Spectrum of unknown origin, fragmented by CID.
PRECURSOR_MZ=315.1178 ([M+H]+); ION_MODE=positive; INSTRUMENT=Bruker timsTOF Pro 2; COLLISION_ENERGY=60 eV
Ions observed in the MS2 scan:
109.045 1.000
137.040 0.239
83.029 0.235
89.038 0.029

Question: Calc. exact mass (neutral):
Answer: 314.1100
Question: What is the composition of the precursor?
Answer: C14H20FN2O3S+
Question: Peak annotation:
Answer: 137.040 C8H6FO+, 109.045 C7H6F+
Question: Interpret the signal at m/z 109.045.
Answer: C7H6F+
Question: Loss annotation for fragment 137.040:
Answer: C6H14N2O2S
Question: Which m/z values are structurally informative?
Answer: 109.045 = fluorobenzyl
Question: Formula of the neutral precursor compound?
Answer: C14H19FN2O3S
Question: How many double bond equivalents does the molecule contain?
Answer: 6
Question: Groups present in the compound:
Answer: amide; sulfonamide; benzene ring; piperazine; aryl fluoride
Question: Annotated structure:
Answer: Cc1cc(C(=O)N2CCN(S(C)(=O)=O)C(C)C2)ccc1F
